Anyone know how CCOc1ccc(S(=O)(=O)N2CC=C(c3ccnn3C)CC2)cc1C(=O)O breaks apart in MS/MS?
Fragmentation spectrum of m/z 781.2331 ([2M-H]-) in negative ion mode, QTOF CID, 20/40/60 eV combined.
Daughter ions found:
[141.0020:7] (C6H5O2S-)
[282.1613:15]
[318.0916:12] (C15H16N3O3S-)
[346.1233:100] (C17H20N3O3S-)
Ion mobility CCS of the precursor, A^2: 265.1
